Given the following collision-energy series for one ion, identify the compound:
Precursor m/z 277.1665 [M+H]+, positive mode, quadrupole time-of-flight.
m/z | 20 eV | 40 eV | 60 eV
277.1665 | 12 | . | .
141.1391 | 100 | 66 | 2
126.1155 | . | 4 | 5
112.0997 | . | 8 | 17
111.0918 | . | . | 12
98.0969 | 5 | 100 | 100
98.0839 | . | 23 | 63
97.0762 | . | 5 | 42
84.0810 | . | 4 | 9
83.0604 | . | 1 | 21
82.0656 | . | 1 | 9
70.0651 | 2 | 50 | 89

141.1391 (C8H17N2+) dominates at low energy and 98.0969 (C6H12N+) at high energy.
{"fragments": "141.1391 C8H17N2+, 112.0997 C6H12N2+, 111.0918 C6H11N2+, 98.0969 C6H12N+, 98.0839 C5H10N2+, 97.0762 C5H9N2+, 83.0604 C4H7N2+, 70.0651 C4H8N+", "formula": "C14H20N4O2", "smiles": "CCCN1CCN(Cc2nc(-c3ccco3)no2)CC1"}
